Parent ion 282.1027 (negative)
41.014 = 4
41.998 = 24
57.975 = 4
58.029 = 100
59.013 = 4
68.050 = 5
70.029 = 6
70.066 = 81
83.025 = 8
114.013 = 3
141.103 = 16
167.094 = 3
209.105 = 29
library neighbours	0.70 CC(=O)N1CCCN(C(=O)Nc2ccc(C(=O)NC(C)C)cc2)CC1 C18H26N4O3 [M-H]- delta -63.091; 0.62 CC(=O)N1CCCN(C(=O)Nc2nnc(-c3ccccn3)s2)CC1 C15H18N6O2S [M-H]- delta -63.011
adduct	[M-H]-
candidate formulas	C11H17N5O2S (-1.1 ppm), C13H18ClN3O2 (+4.3 ppm), C12H18N3O3P (+4.9 ppm); 12 CHNOPSFCl formulas within 5 ppm
formula	C11H17N5O2S
fragments	70.066 C4H8N-; 58.029 C2H4NO-; 41.998 CNO-
groups	amide, urea
smiles	CC(=O)N1CCCN(C(=O)Nc2nnc(C)s2)CC1
instrument	Orbitrap ID-X
collision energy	60% (normalized)
